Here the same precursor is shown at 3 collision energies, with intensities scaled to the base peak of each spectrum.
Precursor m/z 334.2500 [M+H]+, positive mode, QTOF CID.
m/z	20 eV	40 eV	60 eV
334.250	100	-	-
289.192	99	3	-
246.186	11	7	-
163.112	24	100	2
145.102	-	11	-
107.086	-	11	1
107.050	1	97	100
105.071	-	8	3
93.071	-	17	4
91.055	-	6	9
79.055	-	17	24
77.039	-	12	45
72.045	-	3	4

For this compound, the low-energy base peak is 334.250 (C19H32N3O2+) and the high-energy base peak is 107.050 (C7H7O+).
Question: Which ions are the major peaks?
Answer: 289.192 C17H25N2O2+; 246.186 C16H24NO+; 163.112 C11H15O+; 145.102 C11H13+; 107.086 C8H11+; 107.050 C7H7O+; 93.071 C7H9+; 79.055 C6H7+
Question: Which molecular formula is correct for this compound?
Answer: C19H31N3O2
Question: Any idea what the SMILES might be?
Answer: CC(C)COc1cccc(CN2CCCC(NC(=O)N(C)C)C2)c1
